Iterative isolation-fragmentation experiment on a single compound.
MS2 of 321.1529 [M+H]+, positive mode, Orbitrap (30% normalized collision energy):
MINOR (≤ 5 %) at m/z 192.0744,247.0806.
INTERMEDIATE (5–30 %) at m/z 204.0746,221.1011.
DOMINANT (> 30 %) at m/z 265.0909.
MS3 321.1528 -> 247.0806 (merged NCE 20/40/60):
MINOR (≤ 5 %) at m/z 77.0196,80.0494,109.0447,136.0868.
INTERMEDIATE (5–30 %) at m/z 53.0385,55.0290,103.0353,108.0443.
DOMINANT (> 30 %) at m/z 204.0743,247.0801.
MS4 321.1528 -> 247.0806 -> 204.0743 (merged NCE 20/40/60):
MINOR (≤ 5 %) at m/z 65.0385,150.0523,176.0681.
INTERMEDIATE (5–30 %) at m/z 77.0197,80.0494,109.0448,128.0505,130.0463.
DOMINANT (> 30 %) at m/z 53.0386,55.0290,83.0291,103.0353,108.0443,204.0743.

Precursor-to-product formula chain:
C13H20F3N4O2+ -(C4H10O)-> C9H10F3N4O+ -(CHNO)-> C8H9F3N3+
- What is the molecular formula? C13H19F3N4O2
- Identify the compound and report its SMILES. CC(C)(C)OC(=O)NCc1nnc2n1CC(C(F)(F)F)CC2
